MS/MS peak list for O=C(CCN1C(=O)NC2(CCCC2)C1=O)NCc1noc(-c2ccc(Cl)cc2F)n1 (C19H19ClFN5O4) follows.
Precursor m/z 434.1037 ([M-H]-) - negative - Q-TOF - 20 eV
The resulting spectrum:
153.067 = 2 "C7H9N2O2-", 176.984 = 2, 196.993 = 100 "C8H3ClFN2O-", 219.993 = 3, 414.097 = 10 "C19H17ClN5O4-", 434.104 = 41 "C19H18ClFN5O4-"
